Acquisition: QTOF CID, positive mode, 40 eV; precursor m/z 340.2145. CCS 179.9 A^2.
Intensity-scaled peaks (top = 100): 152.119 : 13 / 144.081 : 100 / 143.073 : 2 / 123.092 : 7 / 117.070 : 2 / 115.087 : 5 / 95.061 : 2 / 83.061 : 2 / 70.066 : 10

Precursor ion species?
[M+H]+
Which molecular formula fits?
C19H25N5O
Predicted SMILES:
Cc1cnn(CC(C)NCC(=O)NCCc2c[nH]c3ccccc23)c1
